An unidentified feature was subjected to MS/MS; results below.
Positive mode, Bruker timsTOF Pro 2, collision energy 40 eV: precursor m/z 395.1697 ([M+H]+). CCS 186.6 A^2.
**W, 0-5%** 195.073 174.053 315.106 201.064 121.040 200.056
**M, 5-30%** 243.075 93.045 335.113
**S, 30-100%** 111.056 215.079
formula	C19H21F3N4O2
smiles	Cc1nc2c(c(C(F)(F)F)n1)CC(C(=O)Nc1cccnc1OC(C)C)CC2
